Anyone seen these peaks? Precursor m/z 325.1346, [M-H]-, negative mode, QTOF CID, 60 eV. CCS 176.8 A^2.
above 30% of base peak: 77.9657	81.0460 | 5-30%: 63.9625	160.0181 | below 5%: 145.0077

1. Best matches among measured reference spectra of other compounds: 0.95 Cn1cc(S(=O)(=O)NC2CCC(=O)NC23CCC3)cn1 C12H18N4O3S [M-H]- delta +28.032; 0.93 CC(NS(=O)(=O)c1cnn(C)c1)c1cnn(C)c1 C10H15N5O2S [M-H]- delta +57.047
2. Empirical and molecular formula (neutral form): C14H22N4O3S
3. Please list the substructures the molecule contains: amide, sulfonamide, pyrazole
4. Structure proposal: S(=O)(=O)(NC1(C(=O)NCC=C)CCCCC1)c1cnn(C)c1
